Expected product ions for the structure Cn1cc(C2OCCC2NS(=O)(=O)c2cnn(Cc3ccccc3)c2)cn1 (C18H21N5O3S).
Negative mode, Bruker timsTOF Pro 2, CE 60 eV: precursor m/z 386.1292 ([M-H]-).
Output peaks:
63.9630 27
64.9707 16
77.9656 63
81.0461 17
81.0490 7
82.0291 3
91.0549 54
91.0581 9
102.9738 4
104.0376 2
109.0404 3
117.0444 5
117.9851 27
129.9817 3
136.0503 13
136.0543 11
157.0772 100
221.0417 2
Collision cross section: 190.5
